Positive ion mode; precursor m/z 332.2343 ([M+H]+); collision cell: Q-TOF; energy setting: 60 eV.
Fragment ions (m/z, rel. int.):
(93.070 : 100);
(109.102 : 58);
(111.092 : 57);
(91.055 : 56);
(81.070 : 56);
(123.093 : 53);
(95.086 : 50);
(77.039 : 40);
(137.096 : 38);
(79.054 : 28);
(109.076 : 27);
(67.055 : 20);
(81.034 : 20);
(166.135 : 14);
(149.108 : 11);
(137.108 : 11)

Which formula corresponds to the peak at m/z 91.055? C7H7+. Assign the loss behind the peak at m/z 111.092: C13H19NO2. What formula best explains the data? C19H29N3O2. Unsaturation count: 7. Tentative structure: Cc1nn(C)c(C)c1C1OCCC1NC(=O)C=C1CCC(C)CC1.
